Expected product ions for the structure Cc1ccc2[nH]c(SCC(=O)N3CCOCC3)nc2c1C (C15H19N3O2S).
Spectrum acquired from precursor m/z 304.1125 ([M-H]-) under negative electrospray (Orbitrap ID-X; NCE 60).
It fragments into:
High: 176.040 [C9H8N2S-] / 189.048 [C10H9N2S-]
Mid: 145.076 [C9H9N2-] / 217.043 [C11H9N2OS-]
Low: 57.975 [CNS-] / 143.061 [C9H7N2-] / 155.061
